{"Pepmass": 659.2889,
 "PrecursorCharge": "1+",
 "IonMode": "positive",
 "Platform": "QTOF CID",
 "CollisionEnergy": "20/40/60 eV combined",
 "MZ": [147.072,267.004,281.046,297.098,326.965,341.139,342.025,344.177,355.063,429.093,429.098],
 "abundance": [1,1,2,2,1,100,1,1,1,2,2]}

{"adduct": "[2M+Na]+", "formula": "C16H19FN4O2"}
